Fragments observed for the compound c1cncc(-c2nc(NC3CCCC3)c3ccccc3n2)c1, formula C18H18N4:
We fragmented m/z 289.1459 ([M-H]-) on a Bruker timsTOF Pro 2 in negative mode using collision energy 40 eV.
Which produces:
102.034, 32; 117.046, 188; 142.041, 154; 206.073, 42; 207.079, 28; 219.069, 295; 221.084, 999; 289.146, 562
